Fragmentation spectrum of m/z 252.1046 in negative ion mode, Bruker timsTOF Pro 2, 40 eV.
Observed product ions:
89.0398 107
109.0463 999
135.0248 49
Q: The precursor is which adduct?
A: [M-H]-
Q: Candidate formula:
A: C13H16FNO3
Q: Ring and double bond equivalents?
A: 6
Q: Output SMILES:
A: O=C(Cc1cccc(F)c1)NC1(CO)CCOC1
Q: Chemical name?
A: 2-(3-fluorophenyl)-N-[3-(hydroxymethyl)oxolan-3-yl]acetamide
